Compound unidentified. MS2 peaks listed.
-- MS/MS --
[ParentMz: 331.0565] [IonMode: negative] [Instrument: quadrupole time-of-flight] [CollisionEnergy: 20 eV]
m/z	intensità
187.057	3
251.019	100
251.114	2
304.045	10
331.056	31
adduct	[M-H]-
neutral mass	332.0631
precursor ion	C16H12FN2O3S-
fragments	304.045 C15H11FNO3S-, 251.019 C12H8FO3S-
neutral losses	CHN (hydrogen cyanide) to 304.045
formula	C16H13FN2O3S
rdbe	11
groups	nitrile, sulfonamide, benzene ring, aryl fluoride
smiles	N#CC1(NS(=O)(=O)c2ccc(Oc3cccc(F)c3)cc2)CC1
